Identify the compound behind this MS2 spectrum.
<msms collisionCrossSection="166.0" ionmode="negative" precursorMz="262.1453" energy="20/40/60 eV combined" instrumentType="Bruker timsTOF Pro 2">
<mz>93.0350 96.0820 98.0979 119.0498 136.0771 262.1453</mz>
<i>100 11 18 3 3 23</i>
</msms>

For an [M-H]- ion, the uncharged species has mass 262.1453 + 1.0073 = 263.1526 Da.
formula_candidates=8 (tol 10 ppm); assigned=C15H21NO3; error=+1.6 ppm; rdbe=6
What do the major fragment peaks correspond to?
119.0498 C8H7O-, loss of C7H13NO2
98.0979 C6H12N-, loss of C9H8O3
96.0820 C6H10N-, loss of C9H10O3
93.0350 C6H5O-, loss of C9H15NO2
All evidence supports C15H21NO3 with the connectivity O=C(O)c1ccccc1OCCN1CCCCC1C.
